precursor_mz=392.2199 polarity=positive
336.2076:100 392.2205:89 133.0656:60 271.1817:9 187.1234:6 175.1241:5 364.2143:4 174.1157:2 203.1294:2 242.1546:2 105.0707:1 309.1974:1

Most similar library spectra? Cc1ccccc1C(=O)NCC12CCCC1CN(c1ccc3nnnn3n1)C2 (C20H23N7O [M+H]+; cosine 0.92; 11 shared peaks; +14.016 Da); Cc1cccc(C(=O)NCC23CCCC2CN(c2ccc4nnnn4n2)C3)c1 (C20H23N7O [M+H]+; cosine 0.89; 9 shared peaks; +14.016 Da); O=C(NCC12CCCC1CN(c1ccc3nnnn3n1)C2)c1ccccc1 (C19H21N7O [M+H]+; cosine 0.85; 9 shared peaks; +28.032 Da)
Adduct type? [M+H]+
MONOISOTOPIC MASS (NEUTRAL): 391.2121
Which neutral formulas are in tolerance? C23H28F3NO (+0.8 ppm), C21H25N7O (+1.4 ppm), C18H35ClN3O2P (-7.5 ppm); 57 CHNOPSFCl formulas within 10 ppm
Which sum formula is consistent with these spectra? C21H25N7O
Assign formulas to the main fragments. 271.1817 C17H23N2O+; 133.0656 C9H9O+
Which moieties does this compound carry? amide, benzene ring, pyrrolidine
2D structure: Cc1ccc(C(=O)NCC23CCCC2CN(c2ccc4nnnn4n2)C3)c(C)c1
Instrument: Bruker timsTOF Pro 2
Collision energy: 20 eV
Collision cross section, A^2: 269.4
